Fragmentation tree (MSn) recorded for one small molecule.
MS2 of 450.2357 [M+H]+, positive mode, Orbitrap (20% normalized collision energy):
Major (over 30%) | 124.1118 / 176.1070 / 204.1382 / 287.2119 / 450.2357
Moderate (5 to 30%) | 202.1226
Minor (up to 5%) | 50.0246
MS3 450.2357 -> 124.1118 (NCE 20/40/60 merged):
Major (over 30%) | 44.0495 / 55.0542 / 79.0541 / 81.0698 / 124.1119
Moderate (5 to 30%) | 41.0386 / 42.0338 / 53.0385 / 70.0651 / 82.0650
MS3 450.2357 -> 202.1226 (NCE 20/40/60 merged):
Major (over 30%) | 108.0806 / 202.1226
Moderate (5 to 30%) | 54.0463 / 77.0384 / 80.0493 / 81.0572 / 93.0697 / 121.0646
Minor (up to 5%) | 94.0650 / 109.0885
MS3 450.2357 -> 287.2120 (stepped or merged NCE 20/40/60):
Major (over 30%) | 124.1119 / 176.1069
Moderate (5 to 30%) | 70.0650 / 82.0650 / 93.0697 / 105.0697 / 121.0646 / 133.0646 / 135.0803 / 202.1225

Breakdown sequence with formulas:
C24H31F3N3O2+ -(C16H17F3N2O2)-> C8H14N+
C24H31F3N3O2+ -(C11H15F3N2O)-> C13H16NO+
C24H31F3N3O2+ -(C6H4F3NO)-> C18H27N2O+
1. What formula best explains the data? C24H30F3N3O2
2. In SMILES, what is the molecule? FC(F)(F)c1ccc(OC2CCN(C3CCN(CCOc4ccccc4)CC3)CC2)nc1
